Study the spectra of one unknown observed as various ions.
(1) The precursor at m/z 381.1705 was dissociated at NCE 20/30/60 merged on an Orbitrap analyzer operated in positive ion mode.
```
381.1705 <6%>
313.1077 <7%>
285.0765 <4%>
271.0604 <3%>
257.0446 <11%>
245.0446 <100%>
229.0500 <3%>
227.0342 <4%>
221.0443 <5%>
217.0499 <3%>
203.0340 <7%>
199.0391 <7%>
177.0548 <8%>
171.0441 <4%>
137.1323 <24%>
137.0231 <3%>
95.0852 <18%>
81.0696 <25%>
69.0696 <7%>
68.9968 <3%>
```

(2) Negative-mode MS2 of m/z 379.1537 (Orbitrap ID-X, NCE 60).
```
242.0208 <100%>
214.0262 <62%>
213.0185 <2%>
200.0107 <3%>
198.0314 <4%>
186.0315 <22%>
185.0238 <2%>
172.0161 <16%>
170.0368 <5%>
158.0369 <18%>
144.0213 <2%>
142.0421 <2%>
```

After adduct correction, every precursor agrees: 380.1632 from 381.1705 as [M+H]+; 380.1610 from 379.1537 as [M-H]-.
Formula	C23H24O5
Fragments	from the [M+H]+ precursor, 313.1077 C18H17O5+; 257.0446 C14H9O5+; 245.0446 C13H9O5+; 137.1323 C10H17+; 81.0696 C6H9+
Class	Benzopyrans / 1-benzopyrans
Np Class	Shikimates and Phenylpropanoids > Xanthones
Smiles	CC(C)=CCCC(C)=CCOc1ccc2oc3cc(O)cc(O)c3c(=O)c2c1
Name	7-[(2E)-3,7-dimethylocta-2,6-dienoxy]-1,3-dihydroxyxanthen-9-one
